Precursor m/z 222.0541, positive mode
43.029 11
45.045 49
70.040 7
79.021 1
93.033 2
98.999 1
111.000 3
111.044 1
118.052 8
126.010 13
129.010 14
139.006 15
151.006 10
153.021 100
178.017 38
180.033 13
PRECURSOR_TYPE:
[M+H]+
Best-fit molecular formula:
C9H8ClN5
Which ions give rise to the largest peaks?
126.010 C6H5ClN+
Ontology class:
Aminotriazines
Predicted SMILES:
Nc1ncnc(Nc2ccc(Cl)cc2)n1
Can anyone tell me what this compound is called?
Chlorazanil
Instrument:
Orbitrap ID-X
Which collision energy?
NCE 60%
